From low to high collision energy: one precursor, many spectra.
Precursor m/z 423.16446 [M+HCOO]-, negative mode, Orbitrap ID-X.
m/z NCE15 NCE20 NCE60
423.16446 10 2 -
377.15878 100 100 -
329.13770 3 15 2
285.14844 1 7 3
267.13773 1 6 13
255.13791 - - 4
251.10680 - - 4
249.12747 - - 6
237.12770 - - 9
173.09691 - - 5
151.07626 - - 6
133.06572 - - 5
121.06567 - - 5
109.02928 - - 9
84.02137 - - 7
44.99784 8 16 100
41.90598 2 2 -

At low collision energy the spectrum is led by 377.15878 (C20H25O7-); at high energy, 44.99784 (CHO2-) takes over.
Question: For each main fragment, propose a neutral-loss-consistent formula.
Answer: 377.15878 C20H25O7-, 329.13770 C19H21O5-, 267.13773 C18H19O2-, 44.99784 CHO2-
Question: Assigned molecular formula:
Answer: C20H26O7
Question: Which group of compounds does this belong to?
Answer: Lactones / Gamma butyrolactones
Question: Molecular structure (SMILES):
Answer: CC1CC2OCC3(O)CCC(O)C(C14CC(c1ccoc1)OC4=O)C23CO
